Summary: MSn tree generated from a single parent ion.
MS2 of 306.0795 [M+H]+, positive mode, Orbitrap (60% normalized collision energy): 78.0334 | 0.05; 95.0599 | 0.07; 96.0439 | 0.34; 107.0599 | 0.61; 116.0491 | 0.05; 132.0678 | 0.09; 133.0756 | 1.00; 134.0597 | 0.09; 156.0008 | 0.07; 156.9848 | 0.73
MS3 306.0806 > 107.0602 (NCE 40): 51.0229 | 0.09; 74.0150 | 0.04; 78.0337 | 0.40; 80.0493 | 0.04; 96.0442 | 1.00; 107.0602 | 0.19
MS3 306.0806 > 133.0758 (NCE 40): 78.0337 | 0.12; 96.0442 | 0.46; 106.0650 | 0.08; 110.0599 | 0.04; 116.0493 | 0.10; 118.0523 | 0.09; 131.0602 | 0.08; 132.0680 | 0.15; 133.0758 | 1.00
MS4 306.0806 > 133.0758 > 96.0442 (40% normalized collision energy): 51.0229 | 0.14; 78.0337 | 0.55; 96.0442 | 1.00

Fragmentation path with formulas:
C15H14ClFN3O+ -(C9H7ClFNO)-> C6H7N2+
C15H14ClFN3O+ -(C7H5ClFNO)-> C8H9N2+
{"formula": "C15H13ClFN3O", "smiles": "c1cc(F)cc(Cl)c1C(=O)NC1CN(c2ccccn2)C1"}
